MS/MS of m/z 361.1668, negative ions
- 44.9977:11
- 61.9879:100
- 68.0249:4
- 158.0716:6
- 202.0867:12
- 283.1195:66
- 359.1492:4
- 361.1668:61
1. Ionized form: [M-H]-
2. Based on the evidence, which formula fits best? C21H22N4O2
3. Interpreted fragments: 283.1195 C15H15N4O2-; 202.0867 C12H12NO2-; 158.0716 C9H8N3-
4. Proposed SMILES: Cn1cc(C(=O)NCC2(C(O)c3ccccc3)CC2)c(-c2cccnc2)n1
5. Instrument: Orbitrap ID-X
6. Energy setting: NCE 20%
